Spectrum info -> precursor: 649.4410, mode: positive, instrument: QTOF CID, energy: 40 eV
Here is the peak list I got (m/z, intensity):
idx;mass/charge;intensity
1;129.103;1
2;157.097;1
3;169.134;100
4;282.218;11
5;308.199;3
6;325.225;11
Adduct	[2M+H]+
Formula	C16H28N4O3
Name	{3,3-dimethyl-1-oxo-1-[4-(2-oxopyrrolidin-1-yl)piperidin-1-yl]butan-2-yl}urea
Smiles	CC(C)(C)C(NC(N)=O)C(=O)N1CCC(N2CCCC2=O)CC1
